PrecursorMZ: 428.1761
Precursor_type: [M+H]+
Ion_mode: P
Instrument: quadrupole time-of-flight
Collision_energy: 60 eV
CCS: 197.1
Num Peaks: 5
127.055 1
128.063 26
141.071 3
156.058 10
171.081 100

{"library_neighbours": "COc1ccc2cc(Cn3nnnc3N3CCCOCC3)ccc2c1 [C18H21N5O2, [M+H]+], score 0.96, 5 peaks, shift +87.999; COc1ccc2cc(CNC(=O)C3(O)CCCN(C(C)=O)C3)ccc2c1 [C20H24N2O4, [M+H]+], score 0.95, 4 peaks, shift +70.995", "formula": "C21H25N5O3S", "fragments": "171.081 C12H11O+; 128.063 C10H8+", "smiles": "COc1ccc2cc(CN(C)C(=O)CSc3nnnn3CC3CCCO3)ccc2c1"}
